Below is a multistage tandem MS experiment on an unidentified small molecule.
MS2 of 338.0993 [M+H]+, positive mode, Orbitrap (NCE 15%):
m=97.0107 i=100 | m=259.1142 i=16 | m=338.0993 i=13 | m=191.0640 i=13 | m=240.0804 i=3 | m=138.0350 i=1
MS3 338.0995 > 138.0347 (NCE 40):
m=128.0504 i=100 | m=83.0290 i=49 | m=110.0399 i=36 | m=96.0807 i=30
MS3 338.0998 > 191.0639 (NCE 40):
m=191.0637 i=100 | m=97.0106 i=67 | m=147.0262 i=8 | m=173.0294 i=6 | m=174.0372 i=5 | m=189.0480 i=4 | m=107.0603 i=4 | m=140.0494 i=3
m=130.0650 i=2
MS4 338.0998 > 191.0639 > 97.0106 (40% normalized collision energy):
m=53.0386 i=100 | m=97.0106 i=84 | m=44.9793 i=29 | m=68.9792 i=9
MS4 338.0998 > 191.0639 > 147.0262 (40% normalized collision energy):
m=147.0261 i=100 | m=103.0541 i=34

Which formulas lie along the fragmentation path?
C15H20N3O2S2+ -(C5H9NO2S)-> C10H11N2S+ -(C5H6N2)-> C5H5S+
C15H20N3O2S2+ -(C5H9NO2S)-> C10H11N2S+ -(CH4N2)-> C9H7S+
Q: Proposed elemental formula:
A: C15H19N3O2S2
Q: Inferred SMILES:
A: CS(=O)(=O)c1ccc(N2CCN(Cc3cccs3)CC2)nc1
